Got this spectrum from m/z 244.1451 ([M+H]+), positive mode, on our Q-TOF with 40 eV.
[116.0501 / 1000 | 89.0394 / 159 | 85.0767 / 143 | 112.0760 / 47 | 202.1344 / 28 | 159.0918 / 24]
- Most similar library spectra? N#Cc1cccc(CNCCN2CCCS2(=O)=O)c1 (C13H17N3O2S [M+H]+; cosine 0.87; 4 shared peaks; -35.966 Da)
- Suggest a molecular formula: C14H17N3O
- Peak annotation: 116.0501 C8H6N+, 89.0394 C7H5+, 85.0767 C4H9N2+
- Loss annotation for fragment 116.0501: C6H12N2O
- Connectivity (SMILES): CC(=O)N1CCN(Cc2cccc(C#N)c2)CC1
